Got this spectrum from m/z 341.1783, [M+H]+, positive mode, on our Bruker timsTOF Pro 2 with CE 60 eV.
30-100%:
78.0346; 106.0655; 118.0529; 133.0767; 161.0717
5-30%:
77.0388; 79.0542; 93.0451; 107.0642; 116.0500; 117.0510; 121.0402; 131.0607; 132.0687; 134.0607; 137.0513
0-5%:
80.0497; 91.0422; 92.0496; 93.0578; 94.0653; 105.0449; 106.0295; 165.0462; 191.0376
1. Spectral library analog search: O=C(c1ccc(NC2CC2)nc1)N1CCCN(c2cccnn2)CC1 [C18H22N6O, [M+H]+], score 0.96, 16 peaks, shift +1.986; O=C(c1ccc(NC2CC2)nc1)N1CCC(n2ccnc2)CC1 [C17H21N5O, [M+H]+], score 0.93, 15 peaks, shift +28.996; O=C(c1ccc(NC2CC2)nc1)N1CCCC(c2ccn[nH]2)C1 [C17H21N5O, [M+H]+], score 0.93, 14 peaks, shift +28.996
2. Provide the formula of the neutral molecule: C19H21FN4O
3. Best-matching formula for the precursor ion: C19H22FN4O+
4. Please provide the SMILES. O=C(Nc1c(F)cccc1N1CCCC1)c1ccc(NC2CC2)nc1
